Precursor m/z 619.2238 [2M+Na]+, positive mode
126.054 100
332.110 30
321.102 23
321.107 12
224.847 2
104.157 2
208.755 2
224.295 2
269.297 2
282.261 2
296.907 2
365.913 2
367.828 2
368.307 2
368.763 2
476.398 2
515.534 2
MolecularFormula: C13H18N2O6. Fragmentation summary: 126.054 C6H8NO2+. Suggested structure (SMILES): c1(C)oc(CNC(=O)N(C)CCC(=O)O)cc1C(=O)OC. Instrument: Bruker timsTOF Pro 2. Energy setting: 40 eV. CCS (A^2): 226.9.
